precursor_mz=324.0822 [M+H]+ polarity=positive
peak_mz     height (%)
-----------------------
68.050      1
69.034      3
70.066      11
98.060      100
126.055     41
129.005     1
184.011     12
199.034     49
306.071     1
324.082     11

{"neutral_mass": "323.0740", "formula": "C14H14FN3O3S", "fragments": "199.034 C8H8FN2OS+, 184.011 C7H5FN2OS+, 126.055 C6H8NO2+, 98.060 C5H8NO+, 70.066 C4H8N+, 69.034 C4H5O+", "diagnostic_ions": "70.066 = pyrrolinium (proline/pyrrolidine immonium)", "smiles": "COc1cc(F)cc2sc(NC(=O)CN3CCCC3=O)nc12", "instrument": "Bruker timsTOF Pro 2", "collision_energy": "stepped 20/40/60 eV"}
